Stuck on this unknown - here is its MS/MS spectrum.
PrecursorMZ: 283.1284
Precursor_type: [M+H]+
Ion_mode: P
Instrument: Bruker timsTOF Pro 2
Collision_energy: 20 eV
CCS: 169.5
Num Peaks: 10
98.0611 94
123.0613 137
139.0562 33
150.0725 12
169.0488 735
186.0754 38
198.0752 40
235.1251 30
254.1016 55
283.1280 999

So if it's [M+H]+, the molecule itself is 283.1284 - 1.0073 = 282.1211 Da.
Accurate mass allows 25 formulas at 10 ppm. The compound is C14H19FN2OS (+3.2 ppm, 6 rings plus double bonds).
Fragment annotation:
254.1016 C13H17FNOS+, loss of CH3N
235.1251 C13H16FN2O+, loss of methanethiol (CH4S)
198.0752 C10H13FNS+, loss of C4H7NO
186.0754 C9H13FNS+, loss of C5H7NO
169.0488 C9H10FS+, loss of C5H10N2O
123.0613 C8H8F+, loss of C6H12N2OS
98.0611 C5H8NO+, loss of C9H12FNS
Likely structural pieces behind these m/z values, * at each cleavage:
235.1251 *Cc1cc(F)ccc1CNC(=O)C1CCNC1
186.0754 *NCc1ccc(F)cc1CSC
169.0488 *Cc1ccc(F)cc1CSC
123.0613 *Cc1ccc(F)cc1C*
The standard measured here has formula C14H19FN2OS and structure CSCc1cc(F)ccc1CNC(=O)C1CCNC1.
